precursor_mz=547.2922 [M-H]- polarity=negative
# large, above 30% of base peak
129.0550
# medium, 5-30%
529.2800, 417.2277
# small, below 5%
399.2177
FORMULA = C30H44O9
CLASS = Prenol lipids
GROUPS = carboxylic acid, ketone, alcohol, steroid-type tetracycle
NAME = 20-Hydroxylganoderic acid G
SMILES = OC1CC2C(C)(CCC(O)C2(C)C)C2=C1C1(C)C(=O)CC(C(C)(O)CC(=O)CC(C)C(=O)O)C1(C)C(O)C2=O
INSTRUMENT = Orbitrap ID-X
COLLISION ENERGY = 15% (normalized)
